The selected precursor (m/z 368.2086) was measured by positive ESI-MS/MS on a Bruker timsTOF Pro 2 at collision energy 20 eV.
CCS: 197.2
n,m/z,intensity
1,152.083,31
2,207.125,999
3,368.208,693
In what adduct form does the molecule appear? [M+H]+
Candidate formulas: C20H25N5O2 (+1.4 ppm), C18H30N3O3P (-3.1 ppm), C12H30ClN9S (-5.5 ppm), C25H25N3 (-9.6 ppm); 35 CHNOPSFCl formulas within 10 ppm
Anyone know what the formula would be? C20H25N5O2
Major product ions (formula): 207.125 C10H15N4O+, 152.083 C7H10N3O+
Anyone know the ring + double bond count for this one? 11
Resolved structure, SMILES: Cc1cc(C(=O)N2CCN(CC(=O)N3CCCc4ccccc43)CC2)[nH]n1
